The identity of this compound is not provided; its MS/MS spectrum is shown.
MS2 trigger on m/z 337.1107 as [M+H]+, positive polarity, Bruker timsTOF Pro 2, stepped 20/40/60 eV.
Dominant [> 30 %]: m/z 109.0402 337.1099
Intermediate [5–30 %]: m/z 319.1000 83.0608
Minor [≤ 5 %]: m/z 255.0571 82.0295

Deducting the [M+H]+ adduct from the precursor gives 337.1107 - 1.0073 = 336.1034 Da.
10 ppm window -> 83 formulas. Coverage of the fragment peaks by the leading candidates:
C15H14F2N4O3 +0.1 ppm, 100%
C10H20N6O3S2 -1.2 ppm, 100%
C10H12N10O4 -2.6 ppm, 100%
C18H13FN4O2 +3.5 ppm, 100%
Equal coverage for C18H13FN4O2 and C10H12N10O4 in the MS/MS; the formula we report is C18H13FN4O2 (+3.5 ppm, RDBE 14).
Subformula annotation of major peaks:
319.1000 C18H12FN4O+, loss of water (H2O)
255.0571 C14H8FN2O2+, loss of C4H6N2
109.0402 C5H5N2O+, loss of C13H9FN2O
83.0608 C4H7N2+, loss of C14H7FN2O2
Product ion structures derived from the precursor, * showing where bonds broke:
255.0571 *C(=O)Nc1ccc(Oc2ccccc2C#N)c(F)c1
109.0402 *C(=O)c1cnn(C)c1
83.0608 *c1cnn(C)c1
The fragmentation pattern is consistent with Cn1cc(C(=O)Nc2ccc(Oc3ccccc3C#N)c(F)c2)cn1, formula C18H13FN4O2.
